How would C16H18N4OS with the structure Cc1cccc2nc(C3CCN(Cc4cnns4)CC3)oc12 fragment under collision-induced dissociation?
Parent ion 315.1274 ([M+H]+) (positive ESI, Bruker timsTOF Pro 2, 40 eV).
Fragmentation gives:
Strong | 154.069, 96.082 [C6H10N+], 186.092 [C12H12NO+]
Medium | 229.134 [C14H17N2O+], 120.081 [C8H10N+], 134.061 [C8H8NO+], 82.066 [C5H8N+], 121.089, 100.022, 94.066 [C6H8N+], 70.996, 126.038, 174.092 [C11H12NO+], 106.066 [C7H8N+], 217.134 [C13H17N2O+], 171.068, 160.076 [C10H10NO+], 80.050 [C5H6N+], 139.045, 122.061
Collision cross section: 175.1
